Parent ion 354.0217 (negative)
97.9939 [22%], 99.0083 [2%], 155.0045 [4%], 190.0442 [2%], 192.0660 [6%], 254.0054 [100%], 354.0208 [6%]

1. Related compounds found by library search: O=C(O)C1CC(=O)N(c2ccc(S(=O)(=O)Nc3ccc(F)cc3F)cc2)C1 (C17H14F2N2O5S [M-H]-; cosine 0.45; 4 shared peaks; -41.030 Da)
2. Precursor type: [M-H]-
3. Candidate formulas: C10H17ClF3NO3S2 (-0.2 ppm), C13H8ClF2N5O3 (+1.7 ppm), C13H13N3O5S2 (-1.9 ppm), C9H12ClF5N3O2P (+3.9 ppm), C7H10ClF4N5O5 (-4.7 ppm); 65 CHNOPSFCl formulas within 5 ppm
4. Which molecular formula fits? C13H13N3O5S2
5. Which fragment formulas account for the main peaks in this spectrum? 254.0054 C9H8N3O2S2-, 192.0660 C10H10NO3-, 97.9939 C3H2N2S-
6. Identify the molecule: succinylsulfathiazole
7. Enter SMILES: O=C(O)CCC(=O)Nc1ccc(S(=O)(=O)Nc2nccs2)cc1
8. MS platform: Orbitrap ID-X
9. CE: NCE 20%
